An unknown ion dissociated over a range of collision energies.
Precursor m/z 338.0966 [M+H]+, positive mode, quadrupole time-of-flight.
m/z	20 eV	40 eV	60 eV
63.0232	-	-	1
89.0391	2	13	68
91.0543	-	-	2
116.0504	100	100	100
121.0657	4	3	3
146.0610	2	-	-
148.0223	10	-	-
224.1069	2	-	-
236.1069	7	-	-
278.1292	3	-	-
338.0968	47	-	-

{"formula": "C18H15N3O2S", "smiles": "O(C)c1cccc(Cc2nnc(SCc3ccc(C#N)cc3)o2)c1"}
